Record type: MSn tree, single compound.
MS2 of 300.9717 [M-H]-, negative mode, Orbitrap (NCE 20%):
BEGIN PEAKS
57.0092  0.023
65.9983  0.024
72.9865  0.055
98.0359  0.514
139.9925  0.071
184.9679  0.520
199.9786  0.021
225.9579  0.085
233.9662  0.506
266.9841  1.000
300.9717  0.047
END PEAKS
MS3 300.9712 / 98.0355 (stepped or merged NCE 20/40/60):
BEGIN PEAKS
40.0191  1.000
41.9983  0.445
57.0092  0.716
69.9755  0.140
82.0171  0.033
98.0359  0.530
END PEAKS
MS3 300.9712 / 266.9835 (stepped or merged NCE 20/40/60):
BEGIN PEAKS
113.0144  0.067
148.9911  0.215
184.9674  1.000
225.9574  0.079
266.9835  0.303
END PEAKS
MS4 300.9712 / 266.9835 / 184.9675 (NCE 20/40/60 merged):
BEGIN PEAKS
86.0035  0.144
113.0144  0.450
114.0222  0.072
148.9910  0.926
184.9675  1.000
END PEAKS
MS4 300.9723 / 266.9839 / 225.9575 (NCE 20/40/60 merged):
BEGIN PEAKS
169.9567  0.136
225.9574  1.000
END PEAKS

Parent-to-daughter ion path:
C10H7Cl2N4OS-, minus C7H3Cl2NS gives C3H4N3O-
C10H7Cl2N4OS-, minus H2S gives C10H5Cl2N4O-, minus C2H3N gives C8H2Cl2N3O-
Question: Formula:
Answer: C10H8Cl2N4OS
Question: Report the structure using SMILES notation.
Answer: N#CCC(=O)NNC(=S)Nc1ccc(Cl)c(Cl)c1
Question: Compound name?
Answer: iKIX1
